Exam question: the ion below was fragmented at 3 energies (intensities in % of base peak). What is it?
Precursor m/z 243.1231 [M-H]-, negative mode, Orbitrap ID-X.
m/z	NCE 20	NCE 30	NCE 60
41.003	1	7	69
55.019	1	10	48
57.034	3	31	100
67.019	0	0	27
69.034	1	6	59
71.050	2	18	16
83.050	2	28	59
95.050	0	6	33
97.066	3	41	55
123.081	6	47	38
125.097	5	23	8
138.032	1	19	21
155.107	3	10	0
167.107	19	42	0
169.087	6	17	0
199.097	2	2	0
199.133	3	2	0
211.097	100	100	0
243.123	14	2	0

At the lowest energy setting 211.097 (C11H15O4-) is the base peak; at the highest, 57.034 (C3H5O-) is.
FORMULA	C12H20O5
CLASS	Medium-chain hydroxy acids and derivatives
NP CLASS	Fatty acids; Fatty Acids and Conjugates; Hydroxy fatty acids
NAME	8-hydroxy-3-methoxycarbonyl-2-methylidenenonanoic acid
SMILES	C=C(C(=O)O)C(CCCCC(C)O)C(=O)OC
